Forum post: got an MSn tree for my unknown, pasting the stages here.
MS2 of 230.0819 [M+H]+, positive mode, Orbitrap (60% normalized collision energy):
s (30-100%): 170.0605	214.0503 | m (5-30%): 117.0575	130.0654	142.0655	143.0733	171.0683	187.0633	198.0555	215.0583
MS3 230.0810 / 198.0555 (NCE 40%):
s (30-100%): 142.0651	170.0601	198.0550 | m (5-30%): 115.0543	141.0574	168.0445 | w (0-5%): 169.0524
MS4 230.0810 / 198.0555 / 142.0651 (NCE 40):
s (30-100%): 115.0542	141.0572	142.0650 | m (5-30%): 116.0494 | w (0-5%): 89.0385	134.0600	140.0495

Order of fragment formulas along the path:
C13H12NO3+, minus CH4O gives C12H8NO2+, minus C2O2 gives C10H8N+
Q: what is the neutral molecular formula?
C13H11NO3
Output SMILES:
COc1ccc(C(=O)O)cc1-c1ccccn1
